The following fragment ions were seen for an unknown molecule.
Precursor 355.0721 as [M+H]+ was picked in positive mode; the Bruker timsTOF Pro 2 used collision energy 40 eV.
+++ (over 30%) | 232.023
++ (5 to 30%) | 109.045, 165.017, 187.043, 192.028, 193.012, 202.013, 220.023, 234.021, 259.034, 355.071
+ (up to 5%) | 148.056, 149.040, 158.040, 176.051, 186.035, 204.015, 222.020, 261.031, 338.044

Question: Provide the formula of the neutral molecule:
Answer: C19H12F2N2OS
Question: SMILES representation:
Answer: c1(F)ccc(-c2csc3nc(Cc4ccc(F)cc4)[nH]c(=O)c23)cc1
Question: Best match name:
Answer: 5-(4-fluorophenyl)-2-[(4-fluorophenyl)methyl]-3H,4H-thieno[2,3-d]pyrimidin-4-one
